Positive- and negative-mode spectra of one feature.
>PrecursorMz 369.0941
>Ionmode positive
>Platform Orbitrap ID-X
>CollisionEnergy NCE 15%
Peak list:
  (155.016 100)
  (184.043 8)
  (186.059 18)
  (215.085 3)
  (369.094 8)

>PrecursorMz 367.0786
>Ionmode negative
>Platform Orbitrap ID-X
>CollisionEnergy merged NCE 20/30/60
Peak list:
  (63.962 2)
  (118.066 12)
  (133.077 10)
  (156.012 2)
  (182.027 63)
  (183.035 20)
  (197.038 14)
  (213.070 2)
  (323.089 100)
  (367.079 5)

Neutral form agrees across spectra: 368.0868 from 369.0941 as [M+H]+, 368.0859 from 367.0786 as [M-H]-.
Formula	C16H20N2O4S2
Fragments	from the [M+H]+ precursor, 215.085 C9H15N2O2S+; 186.059 C8H12NO2S+; 184.043 C8H10NO2S+; 155.016 C7H7O2S+
Smiles	Cc1sc(C(=O)O)cc1CN(C)C(C)c1ccc(S(N)(=O)=O)cc1
